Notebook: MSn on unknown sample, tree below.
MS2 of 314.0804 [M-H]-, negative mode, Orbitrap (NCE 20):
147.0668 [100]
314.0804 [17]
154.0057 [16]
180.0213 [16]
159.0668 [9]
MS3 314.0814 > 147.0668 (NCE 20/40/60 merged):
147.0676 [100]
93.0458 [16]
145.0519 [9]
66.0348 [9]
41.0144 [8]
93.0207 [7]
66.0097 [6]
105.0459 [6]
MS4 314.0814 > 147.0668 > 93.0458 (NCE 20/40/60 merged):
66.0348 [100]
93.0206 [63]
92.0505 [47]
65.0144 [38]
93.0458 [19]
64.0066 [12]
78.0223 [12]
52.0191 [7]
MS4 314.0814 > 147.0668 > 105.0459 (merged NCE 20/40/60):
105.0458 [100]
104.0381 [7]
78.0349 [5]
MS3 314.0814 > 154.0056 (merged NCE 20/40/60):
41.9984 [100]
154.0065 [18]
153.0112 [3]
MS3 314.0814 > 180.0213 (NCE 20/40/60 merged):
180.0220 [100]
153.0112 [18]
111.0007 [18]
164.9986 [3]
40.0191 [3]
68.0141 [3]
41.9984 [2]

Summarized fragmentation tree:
C15H13ClN5O- -(C8H6ClNO)-> C7H7N4- -(C2H2N2)-> C5H5N2-
C15H13ClN5O- -(C8H6ClNO)-> C7H7N4- -(CH2N2)-> C6H5N2-
C15H13ClN5O- -(C8H8N4)-> C7H5ClNO-
C15H13ClN5O- -(C6H6N4)-> C9H7ClNO-
1. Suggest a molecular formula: C15H14ClN5O
2. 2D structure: O=C(NCCCc1cnc2ncnn2c1)c1cccc(Cl)c1
